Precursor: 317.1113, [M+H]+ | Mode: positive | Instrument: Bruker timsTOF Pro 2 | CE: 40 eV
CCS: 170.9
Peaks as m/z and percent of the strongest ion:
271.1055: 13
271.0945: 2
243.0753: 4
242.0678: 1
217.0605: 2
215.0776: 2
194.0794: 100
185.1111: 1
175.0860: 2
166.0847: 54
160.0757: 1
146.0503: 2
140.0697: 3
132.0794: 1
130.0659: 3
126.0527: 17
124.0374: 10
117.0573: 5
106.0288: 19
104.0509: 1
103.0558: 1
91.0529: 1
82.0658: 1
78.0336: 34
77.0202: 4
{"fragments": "194.0794 C8H11F3NO+, 166.0847 C7H11F3N+, 126.0527 C4H7F3N+, 106.0288 C6H4NO+, 78.0336 C5H4N+", "formula": "C14H15F3N2O3", "rdbe": "7", "groups": "carboxylic acid; amide; pyridine; trifluoromethyl", "smiles": "C(CN(CC1CC1)C(=O)c1ccc(C(=O)O)nc1)C(F)(F)F"}
